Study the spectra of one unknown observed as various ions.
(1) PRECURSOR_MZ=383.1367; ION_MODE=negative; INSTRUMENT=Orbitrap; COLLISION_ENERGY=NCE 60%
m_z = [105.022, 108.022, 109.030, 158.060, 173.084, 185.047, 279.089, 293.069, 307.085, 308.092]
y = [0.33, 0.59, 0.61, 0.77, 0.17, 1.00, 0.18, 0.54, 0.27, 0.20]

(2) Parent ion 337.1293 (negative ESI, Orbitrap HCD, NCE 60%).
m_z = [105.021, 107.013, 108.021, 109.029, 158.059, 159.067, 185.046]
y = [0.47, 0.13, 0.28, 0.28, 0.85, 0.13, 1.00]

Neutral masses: 338.1385 from 383.1367 as [M+HCOO]-, 338.1366 from 337.1293 as [M-H]-.
1. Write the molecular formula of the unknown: C18H18N4O3
2. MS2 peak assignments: from the [M-H]- precursor, 185.046 C9H5N4O-; 159.067 C8H7N4-; 158.059 C8H6N4-
3. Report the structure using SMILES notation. CCOc1ccc(C(=O)Nc2cccc(-c3ncn[nH]3)c2)cc1OC
